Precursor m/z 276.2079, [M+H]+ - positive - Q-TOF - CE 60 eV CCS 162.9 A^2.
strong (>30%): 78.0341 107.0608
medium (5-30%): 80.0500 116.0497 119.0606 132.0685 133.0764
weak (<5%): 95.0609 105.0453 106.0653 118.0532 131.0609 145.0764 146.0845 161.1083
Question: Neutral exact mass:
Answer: 275.1998
Question: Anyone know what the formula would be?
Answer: C16H25N3O
Question: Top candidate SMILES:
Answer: C1CN(c2ccccn2)CCC1NC1CCCCC1O
